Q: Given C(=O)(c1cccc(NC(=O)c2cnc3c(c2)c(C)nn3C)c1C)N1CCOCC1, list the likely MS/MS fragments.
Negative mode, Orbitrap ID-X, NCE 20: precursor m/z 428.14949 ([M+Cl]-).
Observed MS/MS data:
strong (>30%): 382.01324 392.17297 [C21H22N5O3-]
medium (5-30%): 206.03851
weak (<5%): 280.06479 302.02603
